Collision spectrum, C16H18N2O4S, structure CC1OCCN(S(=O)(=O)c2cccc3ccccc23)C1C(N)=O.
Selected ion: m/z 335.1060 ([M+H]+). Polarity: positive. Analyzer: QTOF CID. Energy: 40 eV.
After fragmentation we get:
strong (>30%): 98.0608 127.0551
medium (5-30%): 145.0660 155.0615
weak (<5%): 100.0761 143.0498 175.0222 191.0176
